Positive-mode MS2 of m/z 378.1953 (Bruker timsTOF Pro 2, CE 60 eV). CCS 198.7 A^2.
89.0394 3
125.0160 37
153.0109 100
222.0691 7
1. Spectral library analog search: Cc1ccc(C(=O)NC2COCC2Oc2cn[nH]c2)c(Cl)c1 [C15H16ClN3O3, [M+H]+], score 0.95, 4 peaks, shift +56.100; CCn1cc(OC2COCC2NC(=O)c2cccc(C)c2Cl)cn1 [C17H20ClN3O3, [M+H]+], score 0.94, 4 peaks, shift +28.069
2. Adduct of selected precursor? [M+H]+
3. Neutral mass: 377.1870
4. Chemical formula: C20H28ClN3O2
5. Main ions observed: 222.0691 C12H13ClNO+, 153.0109 C8H6ClO+, 125.0160 C7H6Cl+
6. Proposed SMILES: Cc1ccc(C(=O)N2CCN(C(C)C(=O)N3CCCCC3)CC2)cc1Cl
